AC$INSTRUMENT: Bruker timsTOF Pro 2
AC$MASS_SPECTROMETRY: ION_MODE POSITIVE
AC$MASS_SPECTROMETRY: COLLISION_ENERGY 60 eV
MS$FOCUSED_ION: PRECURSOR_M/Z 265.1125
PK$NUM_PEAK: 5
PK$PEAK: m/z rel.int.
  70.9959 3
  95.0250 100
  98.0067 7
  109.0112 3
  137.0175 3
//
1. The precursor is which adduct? [M+H]+
2. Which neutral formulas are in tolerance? C13H22Cl2O (+1.7 ppm), C12H16N4OS (+2.8 ppm), C13H17N2O2P (+9.3 ppm), C6H16ClF3N6 (-9.4 ppm); 21 CHNOPSFCl formulas within 10 ppm
3. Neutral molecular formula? C12H16N4OS
4. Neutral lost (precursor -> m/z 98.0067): C8H13N3O
5. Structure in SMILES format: CC(C)n1ccc(C(=O)N(C)Cc2cscn2)n1
